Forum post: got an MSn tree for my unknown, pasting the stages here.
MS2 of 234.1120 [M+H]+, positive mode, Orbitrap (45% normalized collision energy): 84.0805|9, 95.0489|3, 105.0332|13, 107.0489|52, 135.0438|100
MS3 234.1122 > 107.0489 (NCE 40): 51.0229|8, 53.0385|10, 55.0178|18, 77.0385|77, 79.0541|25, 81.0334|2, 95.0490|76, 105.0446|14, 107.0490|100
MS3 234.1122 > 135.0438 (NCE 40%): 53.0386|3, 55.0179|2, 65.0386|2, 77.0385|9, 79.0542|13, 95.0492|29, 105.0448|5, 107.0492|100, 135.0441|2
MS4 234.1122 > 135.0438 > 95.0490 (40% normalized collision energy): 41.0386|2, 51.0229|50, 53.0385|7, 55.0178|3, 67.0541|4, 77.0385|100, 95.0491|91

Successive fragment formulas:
C13H16NO3+ -(C6H9NO2)-> C7H7O+
C13H16NO3+ -(C5H9NO)-> C8H7O2+ -(C2O)-> C6H7O+
FORMULA: C13H15NO3
SMILES: c1cc(C(=O)O)ccc1CN1CCCCC1=O
